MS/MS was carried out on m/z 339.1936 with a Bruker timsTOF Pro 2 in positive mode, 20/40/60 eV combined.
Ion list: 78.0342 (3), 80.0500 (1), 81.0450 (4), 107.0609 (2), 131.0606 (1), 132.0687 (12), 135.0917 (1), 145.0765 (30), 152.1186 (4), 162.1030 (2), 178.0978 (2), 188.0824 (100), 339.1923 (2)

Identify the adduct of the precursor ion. [M+H]+. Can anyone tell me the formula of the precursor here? C18H23N6O+. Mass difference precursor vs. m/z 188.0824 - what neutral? C8H13N3. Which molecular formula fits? C18H22N6O. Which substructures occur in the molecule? urea, pyridine, piperidine, imidazole, pyrazole. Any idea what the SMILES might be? O=C(NCCc1cn2ccccc2n1)N1CCCCC1c1cn[nH]c1. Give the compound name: N-(2-{imidazo[1,2-a]pyridin-2-yl}ethyl)-2-(1H-pyrazol-4-yl)piperidine-1-carboxamide.
